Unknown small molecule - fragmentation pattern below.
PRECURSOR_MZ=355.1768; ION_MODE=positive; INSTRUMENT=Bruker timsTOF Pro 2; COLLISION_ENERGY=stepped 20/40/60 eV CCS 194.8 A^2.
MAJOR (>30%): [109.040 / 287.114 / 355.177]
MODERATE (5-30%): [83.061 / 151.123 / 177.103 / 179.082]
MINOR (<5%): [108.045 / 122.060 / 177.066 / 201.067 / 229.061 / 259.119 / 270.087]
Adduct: [M+H]+
Neutral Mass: 354.1692
Precursor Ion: C19H23N4O3+
Fragments: 287.114 C14H15N4O3+; 179.082 C9H11N2O2+; 177.103 C10H13N2O+; 109.040 C5H5N2O+; 83.061 C4H7N2+
Formula: C19H22N4O3
Rdbe: 11
Groups: amide; lactam; benzene ring; pyrazole
Smiles: Cc1c(C(=O)Nc2ccc3c(c2)N(C)C(=O)CO3)cnn1C1CCCC1
